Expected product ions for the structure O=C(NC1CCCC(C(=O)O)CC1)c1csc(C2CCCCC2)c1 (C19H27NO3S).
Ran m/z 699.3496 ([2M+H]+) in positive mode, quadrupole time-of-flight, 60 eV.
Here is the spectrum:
strong (>30%): 193.069 [C11H13OS+] 350.180 [C19H28NO3S+] 210.096 [C11H16NOS+]
medium (5-30%): 332.168 [C19H26NO2S+] 304.173 [C18H26NOS+] 95.085 [C7H11+] 128.017 [C5H6NOS+]
weak (<5%): 167.089 [C10H15S+]
CCS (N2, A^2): 278.9
